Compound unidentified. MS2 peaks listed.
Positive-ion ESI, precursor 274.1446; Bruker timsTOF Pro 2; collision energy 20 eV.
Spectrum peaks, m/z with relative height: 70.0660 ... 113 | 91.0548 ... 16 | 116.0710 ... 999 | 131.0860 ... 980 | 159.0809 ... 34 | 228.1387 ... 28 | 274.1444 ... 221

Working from [M+H]+: M = 274.1446 - 1.0073 = 273.1373 Da.
Note: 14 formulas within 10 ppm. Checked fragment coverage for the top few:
C7H21FN5O3P +2.6 ppm, 95%
C16H19NO3 +3.0 ppm, 95%
C10H20N5O2P +6.8 ppm, 93%
C9H16FN7O2 +8.7 ppm, 93%
Coverage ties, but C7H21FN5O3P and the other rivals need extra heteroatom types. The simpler C16H19NO3 is right (+3.0 ppm; RDBE 8).
Main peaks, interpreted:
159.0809 C11H11O+, loss of C5H9NO2
131.0860 C10H11+, loss of C6H9NO3
116.0710 C5H10NO2+, loss of C11H10O
70.0660 C4H8N+, loss of C12H12O3; pyrrolinium (proline/pyrrolidine immonium)
Pieces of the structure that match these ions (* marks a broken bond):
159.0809 *C(=O)C1CCc2ccccc2C1
131.0860 *C1CCc2ccccc2C1
116.0710 *N1CCCC1C(=O)O
70.0660 *C1CCCN1*
Answer: C16H19NO3, O=C(O)C1CCCN1C(=O)C1CCc2ccccc2C1
